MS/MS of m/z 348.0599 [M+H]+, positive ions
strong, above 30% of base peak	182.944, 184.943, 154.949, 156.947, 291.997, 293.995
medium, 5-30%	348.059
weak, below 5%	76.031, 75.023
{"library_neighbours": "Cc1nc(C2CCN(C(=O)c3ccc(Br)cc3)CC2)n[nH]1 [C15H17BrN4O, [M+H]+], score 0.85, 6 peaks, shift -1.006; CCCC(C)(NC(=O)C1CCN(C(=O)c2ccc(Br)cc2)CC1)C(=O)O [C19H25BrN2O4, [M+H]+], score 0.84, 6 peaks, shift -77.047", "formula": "C17H18BrNO2", "fragments": "291.997 C13H11BrNO2+, 182.944 C7H4BrO+, 154.949 C6H4Br+", "neutral_losses": "C4H8 (butene) to 291.997", "rdbe": "9", "smiles": "CC(C)(C)c1ccc(O)c(NC(=O)c2ccccc2Br)c1", "name": "2-bromo-N-(5-tert-butyl-2-hydroxyphenyl)benzamide", "instrument": "Bruker timsTOF Pro 2", "collision_energy": "20/40/60 eV combined", "ccs": "174.0"}
